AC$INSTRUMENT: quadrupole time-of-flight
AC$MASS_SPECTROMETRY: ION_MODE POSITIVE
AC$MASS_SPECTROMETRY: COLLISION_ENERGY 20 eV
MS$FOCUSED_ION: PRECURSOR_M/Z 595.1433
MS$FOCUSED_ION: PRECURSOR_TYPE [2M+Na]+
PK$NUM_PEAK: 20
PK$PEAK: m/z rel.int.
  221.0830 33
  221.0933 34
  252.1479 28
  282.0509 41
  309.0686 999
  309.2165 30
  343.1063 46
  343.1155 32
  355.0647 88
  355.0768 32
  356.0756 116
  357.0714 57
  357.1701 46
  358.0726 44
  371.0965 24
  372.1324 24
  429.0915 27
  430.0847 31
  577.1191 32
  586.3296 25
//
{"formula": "C15H14N2O2S"}
